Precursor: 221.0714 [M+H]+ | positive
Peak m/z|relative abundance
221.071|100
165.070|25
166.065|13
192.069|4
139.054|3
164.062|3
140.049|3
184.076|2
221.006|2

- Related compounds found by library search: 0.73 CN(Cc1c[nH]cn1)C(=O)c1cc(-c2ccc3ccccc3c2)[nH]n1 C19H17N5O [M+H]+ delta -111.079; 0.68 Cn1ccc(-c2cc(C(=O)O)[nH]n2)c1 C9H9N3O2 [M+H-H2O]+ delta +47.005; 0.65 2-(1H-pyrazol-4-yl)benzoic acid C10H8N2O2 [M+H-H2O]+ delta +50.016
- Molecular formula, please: C14H8N2O
- What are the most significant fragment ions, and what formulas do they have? 192.069 C13H8N2+
- Give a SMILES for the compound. O=C1c2ccccc2-c2n[nH]c3cccc1c23
- Proposed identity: pyrazolanthrone
- MS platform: Orbitrap ID-X
- Which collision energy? merged NCE 20/60
